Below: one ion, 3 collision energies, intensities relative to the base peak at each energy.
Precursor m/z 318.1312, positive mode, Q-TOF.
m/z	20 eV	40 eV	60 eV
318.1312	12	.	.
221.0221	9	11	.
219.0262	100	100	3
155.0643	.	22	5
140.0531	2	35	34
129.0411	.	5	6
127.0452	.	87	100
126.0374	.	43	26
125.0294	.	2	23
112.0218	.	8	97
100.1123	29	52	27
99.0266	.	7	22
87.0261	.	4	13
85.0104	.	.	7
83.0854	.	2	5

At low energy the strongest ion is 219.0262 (C7H11N2O2S2+), but at high energy 127.0452 (C6H9NS+) outgrows it.
Q: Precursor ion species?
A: [M+H]+
Q: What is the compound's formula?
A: C13H23N3O2S2
Q: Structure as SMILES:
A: CCc1cnc(CCNS(=O)(=O)N2CCCC(C)C2)s1
